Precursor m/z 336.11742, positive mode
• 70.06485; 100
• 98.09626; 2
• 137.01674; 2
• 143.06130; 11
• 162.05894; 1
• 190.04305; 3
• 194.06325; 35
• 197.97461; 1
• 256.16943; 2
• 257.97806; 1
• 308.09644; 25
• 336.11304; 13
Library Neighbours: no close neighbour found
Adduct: [M+H]+
Neutral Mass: 335.1104
Formula: C16H18FN3O2S
Fragments: 194.06325 C10H12NOS+; 143.06130 C6H8FN2O+; 70.06485 C4H8N+
Diagnostic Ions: 70.06485 = pyrrolinium (proline/pyrrolidine immonium)
Groups: amide, pyrrolidine, thiophene, pyrimidine, aryl fluoride
Smiles: CCc1ncnc(OC2CCN(C(=O)Cc3ccsc3)C2)c1F
Instrument: Orbitrap ID-X
Collision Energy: 20% (normalized)
